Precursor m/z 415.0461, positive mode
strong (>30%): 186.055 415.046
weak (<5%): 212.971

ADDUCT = [M+H]+
FORMULA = C20H16BrFN2O2
SMILES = Cn1cc(C(=O)NC2CC2c2ccc(Br)c(F)c2)c2ccccc2c1=O
INSTRUMENT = Bruker timsTOF Pro 2
COLLISION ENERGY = 20 eV
CCS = 177.4
